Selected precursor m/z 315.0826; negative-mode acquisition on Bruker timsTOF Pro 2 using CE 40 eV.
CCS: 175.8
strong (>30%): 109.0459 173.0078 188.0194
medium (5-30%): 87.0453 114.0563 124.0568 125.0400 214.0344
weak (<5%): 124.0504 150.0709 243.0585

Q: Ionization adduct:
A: [M-H]-
Q: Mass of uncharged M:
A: 316.0893
Q: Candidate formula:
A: C13H17FN2O4S
Q: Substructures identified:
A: amide; methoxy; sulfonamide; benzene ring; aryl fluoride
Q: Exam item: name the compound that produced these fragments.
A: N-[1-(4-fluoro-3-methylbenzenesulfonyl)azetidin-3-yl]-2-methoxyacetamide
Q: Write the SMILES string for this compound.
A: COCC(=O)NC1CN(S(=O)(=O)c2ccc(F)c(C)c2)C1
